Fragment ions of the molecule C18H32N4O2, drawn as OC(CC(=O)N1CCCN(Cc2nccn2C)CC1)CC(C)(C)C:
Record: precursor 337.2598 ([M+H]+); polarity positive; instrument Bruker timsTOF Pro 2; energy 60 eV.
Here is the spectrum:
Tall, >30%: 95.061 [C5H7N2+]. Medium, 5-30%: 70.065 [C4H8N+] 112.076 [C6H10NO+] 113.108 [C6H13N2+] 115.124 [C6H15N2+]. Short, <5%: 72.081 [C4H10N+] 82.065 [C5H8N+] 84.081 [C5H10N+] 87.092 98.059 [C5H8NO+] 100.076 [C5H10NO+] 194.155 [C12H20NO+].
